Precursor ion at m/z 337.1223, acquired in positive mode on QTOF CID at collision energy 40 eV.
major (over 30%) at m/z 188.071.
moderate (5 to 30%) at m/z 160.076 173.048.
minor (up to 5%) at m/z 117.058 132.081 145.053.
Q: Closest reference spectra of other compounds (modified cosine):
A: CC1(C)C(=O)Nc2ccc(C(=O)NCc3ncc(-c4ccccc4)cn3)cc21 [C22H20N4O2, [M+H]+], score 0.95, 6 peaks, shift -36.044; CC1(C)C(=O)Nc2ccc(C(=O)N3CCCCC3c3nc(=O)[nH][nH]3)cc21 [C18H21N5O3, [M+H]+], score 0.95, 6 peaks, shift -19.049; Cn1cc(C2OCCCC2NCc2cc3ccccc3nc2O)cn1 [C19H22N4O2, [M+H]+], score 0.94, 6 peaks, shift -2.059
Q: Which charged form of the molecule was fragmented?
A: [M+H]+
Q: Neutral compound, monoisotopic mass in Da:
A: 336.1144
Q: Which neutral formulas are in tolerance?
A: C9H20N8O2S2 (-0.1 ppm), C11H23F2O7P (+0.2 ppm), C11H23F3N2O2S2 (-0.8 ppm), C16H20N2O4S (+1.9 ppm), C13H24N2O4S2 (-8.1 ppm); 78 CHNOPSFCl formulas within 10 ppm
Q: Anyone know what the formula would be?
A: C16H20N2O4S
Q: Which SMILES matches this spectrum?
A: CC1(C)C(=O)Nc2ccc(C(=O)N3CCC(S(C)(=O)=O)C3)cc21
Q: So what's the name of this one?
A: 5-(3-methanesulfonylpyrrolidine-1-carbonyl)-3,3-dimethyl-2,3-dihydro-1H-indol-2-one
